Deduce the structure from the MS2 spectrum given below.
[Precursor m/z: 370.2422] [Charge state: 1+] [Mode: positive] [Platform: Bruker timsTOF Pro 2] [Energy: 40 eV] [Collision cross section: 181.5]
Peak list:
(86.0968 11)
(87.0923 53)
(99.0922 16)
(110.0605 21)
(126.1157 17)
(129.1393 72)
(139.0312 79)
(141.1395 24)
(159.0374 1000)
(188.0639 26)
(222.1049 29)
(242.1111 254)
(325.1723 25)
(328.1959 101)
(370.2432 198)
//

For [M+H]+ the neutral molecule weighs 370.2422 - 1.0073 = 369.2349.
26 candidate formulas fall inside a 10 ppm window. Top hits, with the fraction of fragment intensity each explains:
C20H33ClFN3 +0.6 ppm, 99%
C13H35N7OS2 +1.3 ppm, 93%
C18H29F2N5O +2.5 ppm, 100%
C12H31N7O6 +3.6 ppm, 93%
C21H28FN5 +5.6 ppm, 100%
Spectrum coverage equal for C18H29F2N5O and C21H28FN5. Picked C18H29F2N5O, +2.5 ppm, RDBE 6.
Annotated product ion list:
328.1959 C15H24F2N5O+, loss of propene (C3H6)
242.1111 C11H14F2N3O+, loss of C7H16N2
159.0374 C6H5F2N2O+, loss of C12H25N3
139.0312 C6H4FN2O+, loss of C12H26FN3
129.1393 C7H17N2+, loss of C11H13F2N3O
87.0923 C4H11N2+, loss of C14H19F2N3O
Substructure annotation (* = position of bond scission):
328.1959 *N1CCN(C2CCN(C(=O)c3ccnn3CC(F)F)CC2)CC1
242.1111 *C1CCN(C(=O)c2ccnn2CC(F)F)CC1
159.0374 *C(=O)c1ccnn1CC(F)F
129.1393 *N1CCN(C(C)C)CC1
The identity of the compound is CC(C)N1CCN(C2CCN(C(=O)c3ccnn3CC(F)F)CC2)CC1, formula C18H29F2N5O.
Isomers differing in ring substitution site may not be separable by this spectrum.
